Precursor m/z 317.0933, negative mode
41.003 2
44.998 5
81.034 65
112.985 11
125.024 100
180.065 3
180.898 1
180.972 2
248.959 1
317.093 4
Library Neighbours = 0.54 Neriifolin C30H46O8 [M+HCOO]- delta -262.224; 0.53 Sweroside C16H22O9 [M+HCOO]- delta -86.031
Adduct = [M-H]-
Candidate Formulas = C16H15FN2O4 (-3.2 ppm), C8H17ClF2N6O3 (-4.1 ppm), C17H19O4P (-4.8 ppm); 34 CHNOPSFCl formulas within 5 ppm
Formula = C16H15FN2O4
Fragments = 125.024 C6H5O3-; 81.034 C5H5O-
Smiles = Cc1cc(OC2CN(C(=O)Nc3ccccc3F)C2)cc(=O)o1
Instrument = Orbitrap ID-X
Collision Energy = merged NCE 15/20/60
